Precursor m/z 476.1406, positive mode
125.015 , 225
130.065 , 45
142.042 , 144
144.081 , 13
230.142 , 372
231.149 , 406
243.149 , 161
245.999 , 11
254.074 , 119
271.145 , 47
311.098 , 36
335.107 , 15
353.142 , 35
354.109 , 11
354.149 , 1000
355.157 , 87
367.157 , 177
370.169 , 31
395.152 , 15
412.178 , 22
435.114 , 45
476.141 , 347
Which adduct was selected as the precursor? [M+H]+. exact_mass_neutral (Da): 475.1333. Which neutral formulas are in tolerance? C23H26ClN3O4S (+0.1 ppm), C14H28F3NO11S (-0.4 ppm), C24H21F4N3OS (-1.7 ppm), C27H23FNO4P (-3.3 ppm), C14H27Cl2N7O7 (-3.3 ppm); 168 CHNOPSFCl formulas within 5 ppm. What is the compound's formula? C23H26ClN3O4S. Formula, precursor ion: C23H27ClN3O4S+. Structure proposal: CCN(CC)C(=O)Cn1cc(S(=O)(=O)CC(=O)NCc2ccccc2Cl)c2ccccc21. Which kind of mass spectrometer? Orbitrap ID-X. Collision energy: NCE 20%.
